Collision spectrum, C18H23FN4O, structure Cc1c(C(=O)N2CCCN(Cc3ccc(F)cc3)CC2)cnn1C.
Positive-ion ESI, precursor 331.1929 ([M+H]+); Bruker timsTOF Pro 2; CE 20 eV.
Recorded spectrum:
strong (>30%): 123.056 [C6H7N2O+] 331.193 [C18H24FN4O+]
medium (5-30%): 180.114 [C9H14N3O+] 205.114 [C12H14FN2+]
weak (<5%): 109.046 [C7H6F+] 127.087 [C6H11N2O+] 235.125 [C13H16FN2O+]
CCS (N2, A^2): 177.0
